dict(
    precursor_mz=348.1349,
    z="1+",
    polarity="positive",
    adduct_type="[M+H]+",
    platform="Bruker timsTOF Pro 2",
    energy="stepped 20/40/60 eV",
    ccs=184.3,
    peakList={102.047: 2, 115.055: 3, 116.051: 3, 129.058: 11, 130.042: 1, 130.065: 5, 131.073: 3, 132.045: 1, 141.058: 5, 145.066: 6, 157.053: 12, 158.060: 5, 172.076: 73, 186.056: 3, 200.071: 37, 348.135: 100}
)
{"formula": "C20H17N3O3", "smiles": "COc1ccc2cc(C(=O)Nc3ccc4c(c3)C(=O)NC4)c(C)nc2c1", "name": "7-methoxy-2-methyl-N-(3-oxo-2,3-dihydro-1H-isoindol-5-yl)quinoline-3-carboxamide"}
